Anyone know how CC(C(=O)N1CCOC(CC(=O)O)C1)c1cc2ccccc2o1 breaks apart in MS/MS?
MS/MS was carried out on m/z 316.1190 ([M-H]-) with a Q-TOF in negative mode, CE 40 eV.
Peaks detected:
{"mz": [93.034, 107.038, 115.053, 122.062, 132.138, 143.050, 144.069, 145.066, 236.108],
 "I": [0.10, 0.36, 0.31, 0.35, 0.03, 0.20, 0.09, 1.00, 0.13]}
